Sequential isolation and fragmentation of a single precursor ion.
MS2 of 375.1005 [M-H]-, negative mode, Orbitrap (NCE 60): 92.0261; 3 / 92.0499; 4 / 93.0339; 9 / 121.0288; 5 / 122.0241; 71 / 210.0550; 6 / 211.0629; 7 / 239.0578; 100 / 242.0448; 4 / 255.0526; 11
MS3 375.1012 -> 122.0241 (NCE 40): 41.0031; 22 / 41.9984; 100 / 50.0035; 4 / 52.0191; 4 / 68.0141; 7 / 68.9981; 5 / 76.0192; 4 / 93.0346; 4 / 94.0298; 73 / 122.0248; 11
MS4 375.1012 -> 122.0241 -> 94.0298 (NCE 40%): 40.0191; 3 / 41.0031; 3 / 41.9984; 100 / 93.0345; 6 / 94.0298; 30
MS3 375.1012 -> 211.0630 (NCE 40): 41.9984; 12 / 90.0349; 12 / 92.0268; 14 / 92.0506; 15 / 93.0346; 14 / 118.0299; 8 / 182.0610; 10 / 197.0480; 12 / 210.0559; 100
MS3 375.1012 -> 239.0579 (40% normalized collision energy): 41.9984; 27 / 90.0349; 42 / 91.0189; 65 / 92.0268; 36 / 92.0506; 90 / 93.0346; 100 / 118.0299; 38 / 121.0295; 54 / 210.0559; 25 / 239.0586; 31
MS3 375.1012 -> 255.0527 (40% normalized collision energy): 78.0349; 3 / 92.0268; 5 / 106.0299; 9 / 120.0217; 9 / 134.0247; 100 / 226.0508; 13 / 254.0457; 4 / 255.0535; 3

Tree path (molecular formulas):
C18H19N2O5S- -(C12H15NO3S)-> C6H4NO2- -(CO)-> C5H4NO-
C18H19N2O5S- -(C4H10NO2S)-> C14H9NO3-
Q: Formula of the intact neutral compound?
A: C18H20N2O5S
Q: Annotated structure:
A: O=S(=O)(c1ccc(NC(=O)c2ccc3c(c2)OCO3)cc1)N(CC)CC
